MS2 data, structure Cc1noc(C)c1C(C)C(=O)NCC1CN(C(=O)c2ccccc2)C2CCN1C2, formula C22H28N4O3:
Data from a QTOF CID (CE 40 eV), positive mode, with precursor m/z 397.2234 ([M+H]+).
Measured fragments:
Mass: 77.039; 82.065; 105.034; 108.081; 124.076; 191.119; 229.134; 397.224
rel_int: 0.10; 0.06; 1.00; 0.13; 0.25; 0.08; 0.19; 0.08
label: C6H5+; C5H8N+; C7H5O+; C7H10N+; C7H10NO+; C11H15N2O+; C14H17N2O+; C22H29N4O3+
Collision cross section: 204.1
